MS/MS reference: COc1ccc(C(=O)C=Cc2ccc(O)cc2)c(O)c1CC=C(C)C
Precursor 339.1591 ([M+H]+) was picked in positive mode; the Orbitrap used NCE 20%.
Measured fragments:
| m/z (Th) | int |
| :-: | :-: |
| 163.0390 | 33 |
| 181.0495 | 52 |
| 219.1018 | 5 |
| 283.0968 | 100 |
| 339.1593 | 11 |
